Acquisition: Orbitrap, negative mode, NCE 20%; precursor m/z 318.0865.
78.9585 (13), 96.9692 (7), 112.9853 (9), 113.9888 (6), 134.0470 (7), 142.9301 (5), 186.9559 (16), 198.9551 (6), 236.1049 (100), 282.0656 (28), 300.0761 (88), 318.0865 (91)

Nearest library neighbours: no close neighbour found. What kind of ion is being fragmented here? [M-H]-. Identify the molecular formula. C9H23NO7P2. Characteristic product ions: 96.9692 = dihydrogen phosphate, 78.9585 = metaphosphate. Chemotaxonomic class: Bisphosphonates. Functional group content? alcohol, tertiary amine. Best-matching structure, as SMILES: CCCCCN(C)CCC(O)(P(=O)(O)O)P(=O)(O)O. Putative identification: Ibandronic Acid.
